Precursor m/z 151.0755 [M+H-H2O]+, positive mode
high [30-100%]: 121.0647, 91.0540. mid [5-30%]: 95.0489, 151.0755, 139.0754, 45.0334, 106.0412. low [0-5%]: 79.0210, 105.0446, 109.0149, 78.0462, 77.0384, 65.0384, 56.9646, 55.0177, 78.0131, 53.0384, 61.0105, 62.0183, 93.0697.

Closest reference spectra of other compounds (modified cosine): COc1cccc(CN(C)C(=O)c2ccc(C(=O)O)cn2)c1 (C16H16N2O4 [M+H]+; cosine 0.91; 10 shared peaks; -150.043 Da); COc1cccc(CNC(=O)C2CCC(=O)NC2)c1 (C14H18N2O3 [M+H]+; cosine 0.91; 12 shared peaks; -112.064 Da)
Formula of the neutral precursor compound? C9H12O3
Neutral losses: CH2O (formaldehyde) to 121.0647
Any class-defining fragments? 121.0647 = methoxybenzyl, 91.0540 = benzyl/tropylium, 77.0384 = phenyl
Class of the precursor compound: Benzene and substituted derivatives / Methoxybenzenes
Which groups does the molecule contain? alcohol; methoxy; benzene ring
What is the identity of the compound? 2,4-Dimethoxybenzyl alcohol
Deduced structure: COc1ccc(CO)c(OC)c1
Instrument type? Orbitrap ID-X
Energy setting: NCE 30
